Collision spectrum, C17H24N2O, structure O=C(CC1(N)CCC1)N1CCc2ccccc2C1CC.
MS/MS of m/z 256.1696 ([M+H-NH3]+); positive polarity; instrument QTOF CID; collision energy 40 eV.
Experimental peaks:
117.0699 : 100%
145.1014 : 58%
91.0541 : 40%
105.0694 : 33%
130.0779 : 25%
143.0855 : 21%
132.0803 : 17%
115.0550 : 16%
Collision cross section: 160.2
